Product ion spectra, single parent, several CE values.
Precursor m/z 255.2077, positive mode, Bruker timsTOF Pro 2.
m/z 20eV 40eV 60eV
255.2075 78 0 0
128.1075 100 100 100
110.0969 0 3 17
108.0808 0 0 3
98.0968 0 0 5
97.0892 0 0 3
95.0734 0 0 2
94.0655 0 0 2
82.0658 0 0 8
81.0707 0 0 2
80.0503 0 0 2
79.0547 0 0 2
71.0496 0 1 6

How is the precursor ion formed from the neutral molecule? [M+H]+. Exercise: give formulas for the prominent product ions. 128.1075 C7H14NO+; 110.0969 C7H12N+. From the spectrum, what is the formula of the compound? C14H26N2O2. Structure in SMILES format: CC(C(=O)NC1CCCCC1)N1CCC(CO)C1.
